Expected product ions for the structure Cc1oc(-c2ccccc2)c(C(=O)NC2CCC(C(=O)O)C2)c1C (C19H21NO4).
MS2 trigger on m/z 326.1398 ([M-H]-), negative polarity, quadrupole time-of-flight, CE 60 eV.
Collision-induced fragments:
127.0547 6
129.0705 100
141.0345 8
153.0696 4
171.0815 47
